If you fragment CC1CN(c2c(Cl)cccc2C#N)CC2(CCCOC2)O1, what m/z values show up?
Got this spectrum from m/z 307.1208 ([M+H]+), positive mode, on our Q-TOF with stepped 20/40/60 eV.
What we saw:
intense (over 30%): [165.0219	223.0639]
moderate (5 to 30%): [97.0655	102.0345	138.0110	158.0843	166.0294	178.0394	193.0531	307.1216]
faint (up to 5%): [110.9999	130.0658	131.0717	163.0068	211.0639]
